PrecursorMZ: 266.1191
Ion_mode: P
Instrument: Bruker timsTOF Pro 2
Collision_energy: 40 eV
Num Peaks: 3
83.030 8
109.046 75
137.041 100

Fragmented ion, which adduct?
[M+H]+
Neutral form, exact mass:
265.1114
Which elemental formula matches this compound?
C14H16FNO3
Elemental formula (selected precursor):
C14H17FNO3+
Identify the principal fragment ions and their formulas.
137.041 C8H6FO+, 109.046 C7H6F+
Canonical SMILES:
C1CC1CN(CC(=O)O)C(=O)c1ccc(C)c(F)c1
